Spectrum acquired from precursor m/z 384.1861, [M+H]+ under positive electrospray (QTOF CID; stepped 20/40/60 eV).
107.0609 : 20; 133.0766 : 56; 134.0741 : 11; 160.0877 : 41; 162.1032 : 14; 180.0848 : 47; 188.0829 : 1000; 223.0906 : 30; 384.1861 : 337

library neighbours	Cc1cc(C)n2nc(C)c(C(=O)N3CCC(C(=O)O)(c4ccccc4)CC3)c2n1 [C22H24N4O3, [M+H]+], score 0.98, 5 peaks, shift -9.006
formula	C20H25N5OS
fragments	223.0906 C11H15N2OS+; 188.0829 C10H10N3O+; 180.0848 C10H14NS+; 160.0877 C9H10N3+
smiles	Cc1cc(C)n2nc(C)c(C(=O)NCCCc3nc4c(s3)CCCC4)c2n1
name	2,5,7-trimethyl-N-[3-(4,5,6,7-tetrahydro-1,3-benzothiazol-2-yl)propyl]pyrazolo[1,5-a]pyrimidine-3-carboxamide
